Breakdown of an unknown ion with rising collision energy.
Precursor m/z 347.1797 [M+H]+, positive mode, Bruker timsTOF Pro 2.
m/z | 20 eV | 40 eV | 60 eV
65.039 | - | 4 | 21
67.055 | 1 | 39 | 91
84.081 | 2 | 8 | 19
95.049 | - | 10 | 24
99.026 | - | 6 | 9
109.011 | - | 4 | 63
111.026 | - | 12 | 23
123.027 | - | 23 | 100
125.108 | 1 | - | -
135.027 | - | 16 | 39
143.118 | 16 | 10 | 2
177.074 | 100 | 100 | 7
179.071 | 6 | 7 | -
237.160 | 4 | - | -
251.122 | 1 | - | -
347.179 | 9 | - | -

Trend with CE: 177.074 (C11H13S+) dominant early, 123.027 (C7H7S+) dominant late.
Which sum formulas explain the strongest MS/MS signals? 177.074 C11H13S+; 143.118 C7H15N2O+; 135.027 C8H7S+; 123.027 C7H7S+; 111.026 C6H7S+; 109.011 C6H5S+; 95.049 C6H7O+; 84.081 C5H10N+
What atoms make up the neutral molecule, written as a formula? C19H26N2O2S
Canonical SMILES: CC(=O)NC1CCN(C(=O)C2(Sc3ccccc3)CCCC2)CC1
Identify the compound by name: N-{1-[1-(phenylsulfanyl)cyclopentanecarbonyl]piperidin-4-yl}acetamide
